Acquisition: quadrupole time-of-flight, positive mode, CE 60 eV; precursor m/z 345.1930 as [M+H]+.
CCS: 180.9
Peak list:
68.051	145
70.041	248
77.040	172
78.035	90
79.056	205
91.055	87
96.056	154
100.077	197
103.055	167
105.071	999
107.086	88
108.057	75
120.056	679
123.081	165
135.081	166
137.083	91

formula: C18H24N4O3
smiles: O(C)C1CC(c2ncn[nH]2)N(C(=O)CCOc2cc(C)cc(C)c2)C1
